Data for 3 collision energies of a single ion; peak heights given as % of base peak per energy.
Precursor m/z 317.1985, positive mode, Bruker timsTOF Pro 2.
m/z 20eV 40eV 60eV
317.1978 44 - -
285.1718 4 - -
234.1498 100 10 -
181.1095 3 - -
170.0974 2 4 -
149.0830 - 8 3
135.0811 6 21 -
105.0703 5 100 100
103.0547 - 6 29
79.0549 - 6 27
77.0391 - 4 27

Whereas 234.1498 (C14H20NO2+) is the most intense fragment under gentle conditions, 105.0703 (C8H9+) prevails under harsh ones.
Adduct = [M+H]+
Fragments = 234.1498 C14H20NO2+; 135.0811 C9H11O+; 105.0703 C8H9+; 103.0547 C8H7+; 79.0549 C6H7+; 77.0391 C6H5+
Formula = C17H24N4O2
Smiles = COCc1cccc(CN2CC(OC)CC2c2nc(C)n[nH]2)c1
